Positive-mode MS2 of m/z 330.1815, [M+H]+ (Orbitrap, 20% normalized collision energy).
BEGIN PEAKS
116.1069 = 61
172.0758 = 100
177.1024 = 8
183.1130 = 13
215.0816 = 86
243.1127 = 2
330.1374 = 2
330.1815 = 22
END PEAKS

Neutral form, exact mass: 329.1739. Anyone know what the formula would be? C18H23N3O3. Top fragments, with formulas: 215.0816 C12H11N2O2+; 183.1130 C9H15N2O2+; 172.0758 C11H10NO+; 116.1069 C6H14NO+. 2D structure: o1c(-c2ccccc2)cnc1C(C)NC(=O)N1CC(C)OC(C)C1.
